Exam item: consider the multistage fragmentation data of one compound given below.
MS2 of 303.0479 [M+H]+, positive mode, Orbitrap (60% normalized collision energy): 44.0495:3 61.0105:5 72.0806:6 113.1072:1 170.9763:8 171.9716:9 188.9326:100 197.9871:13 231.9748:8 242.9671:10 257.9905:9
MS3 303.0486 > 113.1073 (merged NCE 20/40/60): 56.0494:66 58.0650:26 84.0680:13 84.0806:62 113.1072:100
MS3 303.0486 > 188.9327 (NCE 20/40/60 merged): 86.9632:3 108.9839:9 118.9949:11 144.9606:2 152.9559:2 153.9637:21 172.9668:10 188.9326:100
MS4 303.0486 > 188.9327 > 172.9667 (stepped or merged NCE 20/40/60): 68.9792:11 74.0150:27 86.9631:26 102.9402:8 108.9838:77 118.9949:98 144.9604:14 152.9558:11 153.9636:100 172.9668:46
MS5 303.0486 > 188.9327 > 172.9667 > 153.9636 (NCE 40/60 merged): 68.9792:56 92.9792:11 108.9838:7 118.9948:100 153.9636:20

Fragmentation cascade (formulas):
C13H17Cl2N2S+ -(C7H4Cl2S)-> C6H13N2+
C13H17Cl2N2S+ -(C6H14N2)-> C7H3Cl2S+
FORMULA: C13H16Cl2N2S
SMILES: CCN1CCN(C(=S)c2ccc(Cl)c(Cl)c2)CC1
